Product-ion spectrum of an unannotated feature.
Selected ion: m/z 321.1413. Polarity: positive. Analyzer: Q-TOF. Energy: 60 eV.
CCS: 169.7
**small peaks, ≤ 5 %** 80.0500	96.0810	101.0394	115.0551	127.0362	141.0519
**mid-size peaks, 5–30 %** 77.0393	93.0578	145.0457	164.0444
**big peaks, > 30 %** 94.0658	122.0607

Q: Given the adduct [M+H]+, what is the neutral mass? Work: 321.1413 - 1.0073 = 320.1340 Da.
Note: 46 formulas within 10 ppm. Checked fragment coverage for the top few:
C12H24N4O2S2 -0.1 ppm, 97%
C17H18F2N2O2 +1.2 ppm, 100%
C14H25ClN2O2S +4.7 ppm, 97%
C17H21FN2OS -5.7 ppm, 100%
Fragment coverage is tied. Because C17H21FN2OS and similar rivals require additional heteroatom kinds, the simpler C17H18F2N2O2 is chosen (+1.2 ppm; RDBE 9).
Top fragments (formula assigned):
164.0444 C10H6F2+, loss of C7H13N2O2
141.0519 C8H7F2+, loss of C9H12N2O2
93.0578 C6H7N+, loss of C11H12F2NO2
Substructures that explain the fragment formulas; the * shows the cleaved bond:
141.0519 *CC(*)c1ccc(F)c(F)c1
93.0578 *c1[nH]c(C)cc1C
Final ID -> Cc1cc(C)c(C(=O)N2CC(O)CC2c2ccc(F)c(F)c2)[nH]1 | C17H18F2N2O2
